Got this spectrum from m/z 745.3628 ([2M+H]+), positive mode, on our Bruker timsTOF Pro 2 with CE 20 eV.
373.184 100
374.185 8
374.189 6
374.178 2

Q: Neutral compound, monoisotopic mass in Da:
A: 372.1773
Q: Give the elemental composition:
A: C17H23F3N4O2
Q: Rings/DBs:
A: 7
